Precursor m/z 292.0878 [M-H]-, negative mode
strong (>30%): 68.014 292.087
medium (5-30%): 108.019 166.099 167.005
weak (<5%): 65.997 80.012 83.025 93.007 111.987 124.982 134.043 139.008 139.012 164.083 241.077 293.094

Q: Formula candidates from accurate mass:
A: C12H21ClNO3P (+1.1 ppm), C12H15N5O2S (+1.5 ppm), C7H18F3N5S2 (-1.7 ppm), C11H19NO6S (+6.0 ppm), C11H17ClF5N (-6.5 ppm); 35 CHNOPSFCl formulas within 10 ppm
Q: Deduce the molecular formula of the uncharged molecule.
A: C12H15N5O2S
Q: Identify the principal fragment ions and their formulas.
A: 167.005 C5H3N4OS-; 139.008 C4H3N4S-; 68.014 C3H2NO-
Q: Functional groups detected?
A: lactam
Q: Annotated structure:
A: CC(C)N1CC(Nc2nnc(-c3ccon3)s2)CC1=O
Q: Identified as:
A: 4-{[5-(1,2-oxazol-3-yl)-1,3,4-thiadiazol-2-yl]amino}-1-(propan-2-yl)pyrrolidin-2-one
Q: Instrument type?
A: Bruker timsTOF Pro 2
Q: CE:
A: stepped 20/40/60 eV
Q: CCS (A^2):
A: 171.6
